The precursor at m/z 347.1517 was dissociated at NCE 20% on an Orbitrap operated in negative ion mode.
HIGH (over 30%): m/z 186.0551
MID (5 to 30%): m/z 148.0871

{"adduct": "[M-H]-", "formula": "C20H20N4O2", "smiles": "Cc1cc(N2CC3C(=O)N(c4ccccc4)C(=O)C3C2)nc(C2CC2)n1"}
